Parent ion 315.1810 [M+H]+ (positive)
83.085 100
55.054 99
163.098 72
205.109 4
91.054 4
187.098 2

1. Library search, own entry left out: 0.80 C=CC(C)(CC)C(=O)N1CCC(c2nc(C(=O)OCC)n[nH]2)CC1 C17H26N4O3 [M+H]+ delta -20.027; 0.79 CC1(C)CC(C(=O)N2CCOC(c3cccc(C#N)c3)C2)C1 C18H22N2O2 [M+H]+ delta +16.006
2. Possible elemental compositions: C17H22N4O2 (-1.8 ppm), C14H28F2O3S (+3.2 ppm), C11H28Cl2N6 (-4.9 ppm); 16 CHNOPSFCl formulas within 5 ppm
3. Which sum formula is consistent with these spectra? C17H22N4O2
4. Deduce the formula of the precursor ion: C17H23N4O2+
5. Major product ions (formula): 163.098 C8H11N4+, 83.085 C6H11+, 55.054 C4H7+
6. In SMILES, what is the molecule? Cc1cc(C)nc(NC(=O)C2CCCCC2)c1-c1noc(C)n1
7. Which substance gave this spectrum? N-[4,6-DIMETHYL-3-(5-METHYL-1,2,4-OXADIAZOL-3-YL)PYRIDIN-2-YL]CYCLOHEXANECARBOXAMIDE
8. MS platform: Orbitrap ID-X
9. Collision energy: NCE 60%
